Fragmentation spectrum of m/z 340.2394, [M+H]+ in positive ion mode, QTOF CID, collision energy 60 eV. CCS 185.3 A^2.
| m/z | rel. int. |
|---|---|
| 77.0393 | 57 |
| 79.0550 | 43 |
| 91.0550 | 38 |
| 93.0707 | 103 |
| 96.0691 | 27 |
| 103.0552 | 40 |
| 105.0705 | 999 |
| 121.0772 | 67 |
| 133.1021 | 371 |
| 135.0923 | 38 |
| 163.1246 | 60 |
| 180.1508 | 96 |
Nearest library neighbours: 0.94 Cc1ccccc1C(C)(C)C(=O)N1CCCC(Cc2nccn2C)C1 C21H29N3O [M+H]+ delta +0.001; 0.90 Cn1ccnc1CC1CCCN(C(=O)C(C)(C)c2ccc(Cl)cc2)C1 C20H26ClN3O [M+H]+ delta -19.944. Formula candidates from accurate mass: C21H29N3O (+3.1 ppm), C15H31F2N3O3 (-3.6 ppm), C11H27F2N9O (+4.3 ppm), C10H29N9O4 (-6.3 ppm); 16 CHNOPSFCl formulas within 10 ppm. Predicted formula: C21H29N3O. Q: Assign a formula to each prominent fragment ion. 180.1508 C10H18N3+, 163.1246 C10H15N2+, 133.1021 C10H13+, 121.0772 C7H9N2+, 93.0707 C7H9+. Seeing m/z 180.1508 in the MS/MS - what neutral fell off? C11H12O. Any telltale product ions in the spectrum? 77.0393 = phenyl. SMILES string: Cc1ccc(C(C)(C)C(=O)N2CCCC(Cc3nccn3C)C2)cc1.
